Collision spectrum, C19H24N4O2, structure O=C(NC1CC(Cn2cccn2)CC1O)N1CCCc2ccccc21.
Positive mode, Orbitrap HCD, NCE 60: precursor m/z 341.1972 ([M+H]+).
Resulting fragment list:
69.0444; 99
79.0539; 100
95.0489; 13
106.0649; 72
132.0443; 52
132.0807; 25
134.0963; 54
160.0758; 25
